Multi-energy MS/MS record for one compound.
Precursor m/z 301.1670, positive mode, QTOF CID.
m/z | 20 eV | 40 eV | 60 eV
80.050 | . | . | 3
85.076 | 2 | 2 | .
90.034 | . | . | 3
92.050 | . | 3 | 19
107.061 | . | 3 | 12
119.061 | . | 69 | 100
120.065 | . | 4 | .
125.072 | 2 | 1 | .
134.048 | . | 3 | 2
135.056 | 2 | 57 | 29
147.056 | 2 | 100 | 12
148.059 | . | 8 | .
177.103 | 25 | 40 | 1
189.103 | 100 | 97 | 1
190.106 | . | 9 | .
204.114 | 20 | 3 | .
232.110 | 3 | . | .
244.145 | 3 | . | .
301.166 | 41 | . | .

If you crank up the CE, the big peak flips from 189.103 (C11H13N2O+) to 119.061 (C7H7N2+).
Adduct: [M+H]+
Fragments: 189.103 C11H13N2O+, 177.103 C10H13N2O+, 147.056 C8H7N2O+, 135.056 C7H7N2O+, 119.061 C7H7N2+, 107.061 C6H7N2+
Formula: C16H20N4O2
Smiles: CCCc1noc(Cn2c(=O)n(CCC)c3ccccc32)n1
